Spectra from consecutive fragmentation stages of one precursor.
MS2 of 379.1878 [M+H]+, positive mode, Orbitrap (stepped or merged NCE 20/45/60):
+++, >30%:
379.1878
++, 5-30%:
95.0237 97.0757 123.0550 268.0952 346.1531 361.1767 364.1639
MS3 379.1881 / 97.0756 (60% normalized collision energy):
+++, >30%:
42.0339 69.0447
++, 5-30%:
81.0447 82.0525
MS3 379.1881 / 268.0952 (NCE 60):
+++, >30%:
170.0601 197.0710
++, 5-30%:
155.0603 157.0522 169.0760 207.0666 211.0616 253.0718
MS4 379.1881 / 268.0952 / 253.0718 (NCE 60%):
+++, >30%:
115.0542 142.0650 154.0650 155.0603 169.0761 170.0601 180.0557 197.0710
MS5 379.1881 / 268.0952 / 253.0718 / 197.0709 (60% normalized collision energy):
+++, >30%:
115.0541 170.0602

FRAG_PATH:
C20H23N6O2+, minus C15H14N4O2 gives C5H9N2+
C20H23N6O2+, minus C6H11N2 gives C14H12N4O2+, minus CH3 gives C13H9N4O2+, minus CN2O gives C12H9N2O+
Question: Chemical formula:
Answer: C20H22N6O2
Question: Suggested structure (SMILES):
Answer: CCn1nccc1C(=O)Nc1cc(-c2cc3c(OC)cccc3n2CC)[nH]n1
Question: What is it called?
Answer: 1-ethyl-N-[3-(1-ethyl-4-methoxy-1H-indol-2-yl)-1H-pyrazol-5-yl]-1H-pyrazole-5-carboxamide
